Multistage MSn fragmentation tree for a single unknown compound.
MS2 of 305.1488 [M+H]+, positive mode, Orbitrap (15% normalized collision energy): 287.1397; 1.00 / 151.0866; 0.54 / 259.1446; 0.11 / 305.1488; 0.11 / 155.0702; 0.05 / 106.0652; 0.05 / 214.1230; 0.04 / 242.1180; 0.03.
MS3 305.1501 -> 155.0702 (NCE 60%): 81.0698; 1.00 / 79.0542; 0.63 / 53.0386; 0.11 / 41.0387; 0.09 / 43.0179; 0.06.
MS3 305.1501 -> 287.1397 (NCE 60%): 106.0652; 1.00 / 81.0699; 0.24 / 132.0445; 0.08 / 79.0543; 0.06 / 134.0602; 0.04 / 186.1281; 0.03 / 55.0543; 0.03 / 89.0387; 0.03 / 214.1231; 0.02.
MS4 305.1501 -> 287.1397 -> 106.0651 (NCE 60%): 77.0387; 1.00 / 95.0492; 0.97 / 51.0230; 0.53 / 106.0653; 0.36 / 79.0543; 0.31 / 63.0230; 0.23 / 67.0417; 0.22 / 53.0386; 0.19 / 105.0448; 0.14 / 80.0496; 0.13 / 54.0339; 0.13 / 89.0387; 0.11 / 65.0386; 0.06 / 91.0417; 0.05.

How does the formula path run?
C16H21N2O4+ -(C8H10N2O)-> C8H11O3+
C16H21N2O4+ -(H2O)-> C16H19N2O3+ -(C9H11NO3)-> C7H8N+
1. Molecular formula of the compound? C16H20N2O4
2. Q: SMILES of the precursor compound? NC(=O)Cc1ccc(NC(=O)C2CCCC(C(=O)O)C2)cc1
